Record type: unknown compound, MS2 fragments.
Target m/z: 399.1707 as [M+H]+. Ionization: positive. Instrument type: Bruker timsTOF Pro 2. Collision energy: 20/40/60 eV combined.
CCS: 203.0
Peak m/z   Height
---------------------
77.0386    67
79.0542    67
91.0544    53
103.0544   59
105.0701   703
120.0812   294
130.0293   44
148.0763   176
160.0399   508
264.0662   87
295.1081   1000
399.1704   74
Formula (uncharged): C25H22N2O3
Inferred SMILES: CC(c1ccccc1)N(C)C(=O)c1ccc(CN2C(=O)c3ccccc3C2=O)cc1
